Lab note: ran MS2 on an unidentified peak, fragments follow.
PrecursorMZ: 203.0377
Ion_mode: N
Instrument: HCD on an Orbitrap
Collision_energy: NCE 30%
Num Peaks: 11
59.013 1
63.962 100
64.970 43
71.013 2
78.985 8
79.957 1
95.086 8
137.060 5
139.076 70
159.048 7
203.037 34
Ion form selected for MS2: [M-H]-. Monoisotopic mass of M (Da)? 204.0456. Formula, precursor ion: C8H11O4S-. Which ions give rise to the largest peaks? 139.076 C8H11O2-; 95.086 C7H11-; 78.985 CH3O2S-; 64.970 HO2S-; 63.962 O2S-. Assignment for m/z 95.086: C7H11-. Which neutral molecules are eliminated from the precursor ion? O2S (sulfur dioxide) to 139.076. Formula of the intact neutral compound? C8H12O4S. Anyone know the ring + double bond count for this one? 3. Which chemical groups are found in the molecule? carboxylic acid. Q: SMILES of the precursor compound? O=C(O)C1CC12CCS(=O)(=O)CC2.
